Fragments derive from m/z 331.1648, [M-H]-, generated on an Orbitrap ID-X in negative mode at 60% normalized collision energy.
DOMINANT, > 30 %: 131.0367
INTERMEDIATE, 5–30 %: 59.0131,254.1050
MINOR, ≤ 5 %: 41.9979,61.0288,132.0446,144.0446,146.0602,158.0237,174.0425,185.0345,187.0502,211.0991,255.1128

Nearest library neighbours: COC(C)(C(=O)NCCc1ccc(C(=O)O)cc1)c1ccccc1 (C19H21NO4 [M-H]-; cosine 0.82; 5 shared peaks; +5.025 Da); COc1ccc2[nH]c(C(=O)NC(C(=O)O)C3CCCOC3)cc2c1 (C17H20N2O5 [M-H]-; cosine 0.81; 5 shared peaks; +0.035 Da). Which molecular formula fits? C18H24N2O4. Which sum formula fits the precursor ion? C18H23N2O4-. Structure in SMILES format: COc1ccc2cc(C(=O)NCC3(OCCO)CCCC3)[nH]c2c1.
